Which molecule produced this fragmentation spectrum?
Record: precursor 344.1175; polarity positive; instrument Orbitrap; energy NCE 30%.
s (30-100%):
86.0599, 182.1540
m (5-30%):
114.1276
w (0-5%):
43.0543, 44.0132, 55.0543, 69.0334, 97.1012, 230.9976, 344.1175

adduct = [M+H]+
neutral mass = 343.1106
precursor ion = C17H24Cl2NO2+
fragments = 182.1540 C11H20NO+; 114.1276 C7H16N+; 86.0599 C4H8NO+
formula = C17H23Cl2NO2
rdbe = 6
groups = amide, benzene ring, aryl chloride
smiles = O=C(CCCOc1ccc(Cl)cc1Cl)NC1CCCCCC1
